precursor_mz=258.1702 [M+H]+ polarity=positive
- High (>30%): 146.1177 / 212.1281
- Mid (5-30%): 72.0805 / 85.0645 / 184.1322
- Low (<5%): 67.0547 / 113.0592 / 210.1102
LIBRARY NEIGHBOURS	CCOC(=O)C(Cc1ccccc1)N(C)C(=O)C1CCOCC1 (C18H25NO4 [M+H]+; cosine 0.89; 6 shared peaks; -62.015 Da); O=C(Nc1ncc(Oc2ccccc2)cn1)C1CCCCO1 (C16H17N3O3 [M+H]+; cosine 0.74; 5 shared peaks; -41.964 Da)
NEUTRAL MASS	257.1627
CANDIDATE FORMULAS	C13H23NO4 (+0.8 ppm), C14H19N5 (-4.4 ppm), C14H24FNS (+6.1 ppm), C11H20FN5O (-8.8 ppm)
FORMULA	C13H23NO4
FRAGMENTS	212.1281 C11H18NO3+; 184.1322 C10H18NO2+; 146.1177 C7H16NO2+; 85.0645 C5H9O+; 72.0805 C4H10N+
SMILES	CCOC(=O)C(C)(C)N(C)C(=O)C1CCOCC1
INSTRUMENT	Bruker timsTOF Pro 2
COLLISION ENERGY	20 eV
CCS	155.7
